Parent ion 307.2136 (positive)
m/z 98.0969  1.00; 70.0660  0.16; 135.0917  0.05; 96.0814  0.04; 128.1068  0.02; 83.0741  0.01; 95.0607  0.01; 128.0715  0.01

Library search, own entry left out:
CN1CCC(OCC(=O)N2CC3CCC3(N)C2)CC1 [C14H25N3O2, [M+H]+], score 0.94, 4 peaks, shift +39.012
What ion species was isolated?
[M+H]+
MONOISOTOPIC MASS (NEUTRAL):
306.2056
Formula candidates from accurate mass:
C13H27FN4O3 (-1.3 ppm), C16H26N4O2 (+2.4 ppm), C15H31ClN2O2 (-3.5 ppm), C16H34OS2 (+4.0 ppm); 11 CHNOPSFCl formulas within 10 ppm
Molecular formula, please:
C16H26N4O2
Is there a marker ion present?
70.0660 = pyrrolinium (proline/pyrrolidine immonium)
What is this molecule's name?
1-[2-(1-methyl-1H-pyrazol-4-yl)pyrrolidin-1-yl]-2-[(1-methylpiperidin-4-yl)oxy]ethan-1-one
Connectivity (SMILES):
CN1CCC(OCC(=O)N2CCCC2c2cnn(C)c2)CC1
Which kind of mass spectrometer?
Bruker timsTOF Pro 2
Which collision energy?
40 eV
Collision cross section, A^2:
175.7
